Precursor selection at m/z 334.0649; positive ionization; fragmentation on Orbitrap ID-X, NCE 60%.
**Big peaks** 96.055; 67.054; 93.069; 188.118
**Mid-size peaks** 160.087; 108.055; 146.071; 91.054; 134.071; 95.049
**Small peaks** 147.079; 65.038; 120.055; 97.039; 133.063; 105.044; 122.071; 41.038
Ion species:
[M+H]+
What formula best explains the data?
C14H16BrN5
What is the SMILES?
Brc1cnn(C2CC3CCC(C2)N3c2ncccn2)c1
